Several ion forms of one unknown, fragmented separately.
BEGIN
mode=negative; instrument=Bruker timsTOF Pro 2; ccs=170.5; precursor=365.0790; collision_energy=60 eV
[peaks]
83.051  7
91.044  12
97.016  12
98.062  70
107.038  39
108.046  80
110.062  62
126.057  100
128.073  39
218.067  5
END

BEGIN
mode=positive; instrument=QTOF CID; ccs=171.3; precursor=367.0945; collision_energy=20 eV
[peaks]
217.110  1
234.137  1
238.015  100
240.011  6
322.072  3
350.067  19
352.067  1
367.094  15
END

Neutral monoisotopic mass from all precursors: 366.0863 from 365.0790 as [M-H]-, 366.0872 from 367.0945 as [M+H]+.
- Molecular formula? C14H17F3N2O4S
- Top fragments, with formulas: from the [M+H]+ precursor, 350.067 C14H15F3NO4S+; 238.015 C8H7F3NO2S+
- 2D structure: NC(=O)C1(CNc2ccccc2S(=O)(=O)C(F)(F)F)CCOCC1
